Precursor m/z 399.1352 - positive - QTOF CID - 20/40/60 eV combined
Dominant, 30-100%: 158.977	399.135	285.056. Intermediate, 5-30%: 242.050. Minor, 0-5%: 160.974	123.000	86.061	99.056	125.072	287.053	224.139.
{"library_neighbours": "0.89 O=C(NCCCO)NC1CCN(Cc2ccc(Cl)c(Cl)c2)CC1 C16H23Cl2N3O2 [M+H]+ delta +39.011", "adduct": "[M+H]+", "neutral_mass": "398.1276", "formula": "C18H24Cl2N4O2", "smiles": "O=C1CCN(C(=O)NC2CCN(Cc3ccc(Cl)c(Cl)c3)CC2)CCN1"}
